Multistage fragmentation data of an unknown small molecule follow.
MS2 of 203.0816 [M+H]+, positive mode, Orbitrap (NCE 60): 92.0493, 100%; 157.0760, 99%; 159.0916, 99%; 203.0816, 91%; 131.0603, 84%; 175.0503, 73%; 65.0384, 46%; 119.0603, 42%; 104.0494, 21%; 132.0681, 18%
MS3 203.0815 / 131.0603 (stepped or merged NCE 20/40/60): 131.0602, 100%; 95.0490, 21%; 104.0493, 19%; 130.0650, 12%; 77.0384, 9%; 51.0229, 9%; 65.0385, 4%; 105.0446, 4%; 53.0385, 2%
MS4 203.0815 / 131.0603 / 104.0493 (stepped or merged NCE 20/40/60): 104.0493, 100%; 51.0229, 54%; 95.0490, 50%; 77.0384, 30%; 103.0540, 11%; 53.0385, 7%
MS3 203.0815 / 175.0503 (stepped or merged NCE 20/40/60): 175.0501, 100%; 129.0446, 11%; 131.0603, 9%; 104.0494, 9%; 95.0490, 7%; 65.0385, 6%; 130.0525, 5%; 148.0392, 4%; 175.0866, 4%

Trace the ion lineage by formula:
C11H11N2O2+, minus C3H4O2 gives C8H7N2+, minus CHN gives C7H6N+
C11H11N2O2+, minus C2H4 gives C9H7N2O2+
Question: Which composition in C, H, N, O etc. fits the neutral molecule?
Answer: C11H10N2O2
Question: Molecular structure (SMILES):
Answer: O=C(O)c1ccc2nc3n(c2c1)CCC3
